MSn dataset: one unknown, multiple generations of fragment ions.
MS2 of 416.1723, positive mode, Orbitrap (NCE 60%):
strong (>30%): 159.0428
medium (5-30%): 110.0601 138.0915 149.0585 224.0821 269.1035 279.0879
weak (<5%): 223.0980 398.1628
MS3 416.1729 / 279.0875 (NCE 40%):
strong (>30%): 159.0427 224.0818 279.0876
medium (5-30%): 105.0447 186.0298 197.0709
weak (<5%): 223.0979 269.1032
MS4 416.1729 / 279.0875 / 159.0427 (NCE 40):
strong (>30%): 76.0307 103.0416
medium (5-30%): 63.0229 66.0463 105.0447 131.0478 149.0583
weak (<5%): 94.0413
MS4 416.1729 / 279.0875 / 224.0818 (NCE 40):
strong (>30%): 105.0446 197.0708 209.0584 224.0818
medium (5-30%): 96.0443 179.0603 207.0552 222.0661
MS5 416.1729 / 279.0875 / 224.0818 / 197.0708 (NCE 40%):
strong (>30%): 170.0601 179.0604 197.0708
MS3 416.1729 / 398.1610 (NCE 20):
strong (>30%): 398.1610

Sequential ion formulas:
C23H22N5O3+, minus C8H11NO gives C15H11N4O2+, minus C7H6NO gives C8H5N3O+
C23H22N5O3+, minus C8H11NO gives C15H11N4O2+, minus C2HNO gives C13H10N3O+, minus CHN gives C12H9N2O+
C23H22N5O3+, minus H2O gives C23H20N5O2+
{"adduct": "[M+H]+", "formula": "C23H21N5O3", "name": "3-{[(4-ETHOXYPHENYL)CARBAMOYL]METHYL}-N-PHENYL-[1,2,4]TRIAZOLO[4,3-A]PYRIDINE-6-CARBOXAMIDE", "smiles": "CCOc1ccc(NC(=O)Cc2nnc3ccc(C(=O)Nc4ccccc4)cn23)cc1"}
